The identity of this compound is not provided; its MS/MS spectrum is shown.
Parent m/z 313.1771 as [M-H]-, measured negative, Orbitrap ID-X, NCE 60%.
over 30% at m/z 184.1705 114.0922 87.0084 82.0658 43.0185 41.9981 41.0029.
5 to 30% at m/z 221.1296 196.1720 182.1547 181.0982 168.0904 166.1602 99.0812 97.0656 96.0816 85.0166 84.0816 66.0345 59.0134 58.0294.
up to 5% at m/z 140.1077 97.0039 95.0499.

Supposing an [M-H]- ion, M works out to 313.1771 + 1.0073 = 314.1844 Da.
We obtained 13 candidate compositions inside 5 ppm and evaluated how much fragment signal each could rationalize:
C15H26N2O5 +0.7 ppm, 96%
C13H28F2N2O2S +1.3 ppm, 87%
C16H22N6O -3.6 ppm, 68%
C9H27N6O4P +3.9 ppm, 80%
C16H27FN2OS +5.0 ppm, 78%
Fragment-based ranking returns C15H26N2O5; error = +0.7 ppm, RDBE = 4.
The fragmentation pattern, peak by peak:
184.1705 C11H22NO-, loss of C4H3NO4
114.0922 C6H12NO-, loss of C9H13NO4
43.0185 C2H3O-, loss of C13H22N2O4
41.9981 CNO-, loss of C14H25NO4; cyanate
41.0029 C2HO-, loss of C13H24N2O4
Fragment-to-structure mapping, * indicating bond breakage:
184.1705 *C(CC(C)C)C(=O)NCCC(C)C
114.0922 *C(=O)NCCC(C)C
Annotated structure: e-64c (C15H26N2O5), CC(C)CCNC(=O)C(CC(C)C)NC(=O)C1OC1C(=O)O
Stereochemical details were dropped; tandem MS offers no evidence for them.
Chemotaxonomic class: Amino acids, peptides, and analogues
